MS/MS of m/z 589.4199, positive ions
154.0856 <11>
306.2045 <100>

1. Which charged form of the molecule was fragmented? [2M+Na]+
2. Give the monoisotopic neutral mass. 283.2147
3. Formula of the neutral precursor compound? C16H29NO3
4. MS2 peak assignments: 306.2045 C16H29NNaO3+; 154.0856 C8H12NO2+
5. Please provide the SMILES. CC(C)CC(NC(=O)C1CCC(C(C)C)CC1)C(=O)O
6. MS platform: Bruker timsTOF Pro 2
7. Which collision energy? 60 eV
8. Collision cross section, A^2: 264.9
